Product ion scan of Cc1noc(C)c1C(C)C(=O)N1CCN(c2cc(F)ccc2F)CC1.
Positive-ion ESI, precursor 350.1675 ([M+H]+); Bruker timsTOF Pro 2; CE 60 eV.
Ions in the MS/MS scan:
#	m/z	Intensity	Annotation
1	67.042	7	C4H5N+
2	80.051	3
3	82.066	100	C5H8N+
4	109.045	13	C7H6F+
5	110.061	8	C6H8NO+
6	113.020	4	C6H3F2+
7	124.076	20	C7H10NO+
8	127.036	6	C7H5F2+
9	135.048	3	C8H6FN+
10	136.056	3	C8H7FN+
11	140.031	19	C7H4F2N+
12	142.047	4	C7H6F2N+
13	154.046	5	C8H6F2N+
14	156.062	42	C8H8F2N+
15	168.063	3	C9H8F2N+
16	183.074	5	C9H9F2N2+
CCS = 188.8
